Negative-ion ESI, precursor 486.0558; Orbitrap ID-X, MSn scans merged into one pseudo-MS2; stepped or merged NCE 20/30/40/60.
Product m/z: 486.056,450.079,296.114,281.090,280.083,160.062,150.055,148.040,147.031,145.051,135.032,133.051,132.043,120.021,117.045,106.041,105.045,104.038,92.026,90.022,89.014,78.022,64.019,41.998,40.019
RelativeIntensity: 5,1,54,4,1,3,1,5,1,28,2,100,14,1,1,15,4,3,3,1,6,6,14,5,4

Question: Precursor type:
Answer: [M-H]-
Question: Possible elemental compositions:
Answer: C14H22ClF4N3O5S2 (+1.1 ppm), C22H19Cl2N5O2S (-1.2 ppm), C23H8F3N7O3 (-2.0 ppm), C19H19ClFN3O7S (+3.0 ppm); 235 CHNOPSFCl formulas within 5 ppm
Question: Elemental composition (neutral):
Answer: C22H19Cl2N5O2S
Question: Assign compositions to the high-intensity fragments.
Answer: 296.114 C15H14N5O2-; 145.051 C7H5N4-; 133.051 C6H5N4-
Question: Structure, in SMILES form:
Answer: COc1ccc(C(=O)NCCc2nnc3ccc(SCc4ccc(Cl)cc4Cl)nn23)cc1
